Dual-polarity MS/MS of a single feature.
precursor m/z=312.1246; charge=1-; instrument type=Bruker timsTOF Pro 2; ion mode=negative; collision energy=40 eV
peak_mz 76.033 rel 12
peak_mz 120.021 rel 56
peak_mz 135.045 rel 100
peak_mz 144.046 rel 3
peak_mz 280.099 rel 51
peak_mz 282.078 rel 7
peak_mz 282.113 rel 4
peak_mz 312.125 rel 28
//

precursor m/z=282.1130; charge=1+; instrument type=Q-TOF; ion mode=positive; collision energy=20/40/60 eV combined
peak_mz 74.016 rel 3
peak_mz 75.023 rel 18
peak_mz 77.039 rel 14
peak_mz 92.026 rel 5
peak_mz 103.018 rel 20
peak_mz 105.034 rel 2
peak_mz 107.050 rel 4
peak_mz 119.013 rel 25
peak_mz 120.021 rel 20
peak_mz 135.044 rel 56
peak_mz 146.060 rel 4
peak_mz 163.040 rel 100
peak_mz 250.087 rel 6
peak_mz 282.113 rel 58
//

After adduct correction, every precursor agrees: 313.1319 from 312.1246 as [M-H]-; 313.1319 from 282.1130 as [M+H-CH3OH]+.
{"formula": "C18H19NO4", "fragments": "from the [M+H-CH3OH]+ precursor, 163.040 C9H7O3+; 135.044 C8H7O2+; 120.021 C7H4O2+; 119.013 C7H3O2+; 103.018 C7H3O+", "smiles": "COC(=O)c1cccc(C(=O)Nc2cccc(C(C)OC)c2)c1"}
